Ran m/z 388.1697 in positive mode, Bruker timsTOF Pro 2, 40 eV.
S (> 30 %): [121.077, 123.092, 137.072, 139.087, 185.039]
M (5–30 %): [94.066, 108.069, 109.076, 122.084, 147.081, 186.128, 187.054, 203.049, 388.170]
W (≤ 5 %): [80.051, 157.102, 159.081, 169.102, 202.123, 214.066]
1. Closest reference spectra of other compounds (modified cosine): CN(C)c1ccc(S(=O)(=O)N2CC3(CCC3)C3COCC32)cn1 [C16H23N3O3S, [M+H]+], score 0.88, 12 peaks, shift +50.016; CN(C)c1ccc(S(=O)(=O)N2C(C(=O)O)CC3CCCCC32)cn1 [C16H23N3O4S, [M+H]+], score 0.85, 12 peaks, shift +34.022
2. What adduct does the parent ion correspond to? [M+H]+
3. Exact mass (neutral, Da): 387.1617
4. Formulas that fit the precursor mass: C20H25N3O3S (+2.0 ppm), C13H19F6N7 (+4.7 ppm), C15H31FNO5PS (-5.3 ppm); 94 CHNOPSFCl formulas within 10 ppm
5. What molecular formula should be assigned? C20H25N3O3S
6. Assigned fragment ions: 147.081 C10H11O+, 123.092 C7H11N2+, 122.084 C7H10N2+, 121.077 C7H9N2+, 94.066 C6H8N+
7. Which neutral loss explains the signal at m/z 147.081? C10H15N3O2S
8. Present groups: sulfonamide, benzene ring, pyridine, piperidine
9. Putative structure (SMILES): N(C)(C)c1ccc(S(=O)(=O)N2CCC3(CC2)OCCc2ccccc23)cn1
